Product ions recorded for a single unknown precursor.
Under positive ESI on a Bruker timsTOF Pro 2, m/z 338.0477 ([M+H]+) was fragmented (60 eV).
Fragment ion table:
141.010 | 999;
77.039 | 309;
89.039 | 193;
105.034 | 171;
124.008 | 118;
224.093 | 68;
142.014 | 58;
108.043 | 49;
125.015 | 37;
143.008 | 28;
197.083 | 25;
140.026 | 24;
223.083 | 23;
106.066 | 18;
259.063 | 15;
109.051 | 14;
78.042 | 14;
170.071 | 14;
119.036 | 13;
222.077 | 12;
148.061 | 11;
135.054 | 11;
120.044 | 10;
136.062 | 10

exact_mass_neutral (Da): 337.0400. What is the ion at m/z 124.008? C7H5Cl+. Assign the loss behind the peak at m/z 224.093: CH3ClO2S. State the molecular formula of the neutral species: C13H12ClN5O2S. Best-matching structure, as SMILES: CS(=O)(=O)c1ccc(CNc2ncnc3nc[nH]c23)cc1Cl.
